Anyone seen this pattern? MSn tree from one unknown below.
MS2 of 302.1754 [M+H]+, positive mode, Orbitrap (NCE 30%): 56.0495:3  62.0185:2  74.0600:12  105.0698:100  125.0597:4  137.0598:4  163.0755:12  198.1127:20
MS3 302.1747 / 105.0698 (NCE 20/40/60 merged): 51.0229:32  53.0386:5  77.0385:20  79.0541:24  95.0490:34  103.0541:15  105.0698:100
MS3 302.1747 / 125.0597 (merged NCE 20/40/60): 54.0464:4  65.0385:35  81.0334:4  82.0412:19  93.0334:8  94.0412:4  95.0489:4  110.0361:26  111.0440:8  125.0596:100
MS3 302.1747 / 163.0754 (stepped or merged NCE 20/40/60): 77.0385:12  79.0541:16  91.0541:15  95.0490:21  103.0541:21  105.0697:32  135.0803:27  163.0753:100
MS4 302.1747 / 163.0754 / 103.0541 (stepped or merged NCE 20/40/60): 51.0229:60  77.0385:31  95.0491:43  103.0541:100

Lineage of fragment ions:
C18H24NO3+, minus C10H15NO3 gives C8H9+
C18H24NO3+, minus C11H15NO gives C7H9O2+
C18H24NO3+, minus C8H13NO gives C10H11O2+, minus C2H4O2 gives C8H7+
Empirical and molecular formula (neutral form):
C18H23NO3
Identify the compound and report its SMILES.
COc1cccc(OCC(O)CNC(C)c2ccccc2)c1
